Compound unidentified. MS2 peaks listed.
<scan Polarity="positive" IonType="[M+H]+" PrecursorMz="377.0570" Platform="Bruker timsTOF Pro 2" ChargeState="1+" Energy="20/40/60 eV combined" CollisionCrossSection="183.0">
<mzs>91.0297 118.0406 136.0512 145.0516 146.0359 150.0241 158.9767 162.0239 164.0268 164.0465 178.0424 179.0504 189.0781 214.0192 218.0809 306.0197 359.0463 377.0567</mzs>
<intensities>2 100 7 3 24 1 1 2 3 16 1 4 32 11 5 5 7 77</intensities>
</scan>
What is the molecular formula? C17H14Cl2N4O2
Structure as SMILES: O=C(c1ccc2nc[nH]c2n1)N1CCOC(c2ccc(Cl)c(Cl)c2)C1
